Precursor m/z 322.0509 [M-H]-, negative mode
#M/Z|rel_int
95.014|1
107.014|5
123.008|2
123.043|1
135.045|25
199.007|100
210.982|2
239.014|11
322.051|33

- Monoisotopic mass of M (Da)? 323.0576
- Formula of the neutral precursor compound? C13H13N3O5S
- Fragment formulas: 199.007 C8H7O4S-, 135.045 C8H7O2-, 107.014 C6H3O2-
- Structure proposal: c12cc(S(=O)(=O)Nc3noc(C4CC4)n3)ccc1OCCO2
- Instrument: Bruker timsTOF Pro 2
- Energy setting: 20/40/60 eV combined
- CCS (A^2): 175.6
